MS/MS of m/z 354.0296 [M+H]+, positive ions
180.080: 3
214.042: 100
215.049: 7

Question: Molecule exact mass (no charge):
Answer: 353.0222
Question: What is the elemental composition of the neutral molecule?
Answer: C16H13Cl2NO4
Question: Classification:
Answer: Benzenoids > Benzene and substituted derivatives > Halobenzenes
Question: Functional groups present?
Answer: carboxylic acid; ester; aniline nitrogen; benzene ring; aryl chloride
Question: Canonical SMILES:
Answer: O=C(O)COC(=O)Cc1ccccc1Nc1c(Cl)cccc1Cl
Question: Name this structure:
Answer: Aceclofenac
Question: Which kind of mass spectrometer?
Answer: Orbitrap ID-X
Question: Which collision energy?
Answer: NCE 60%
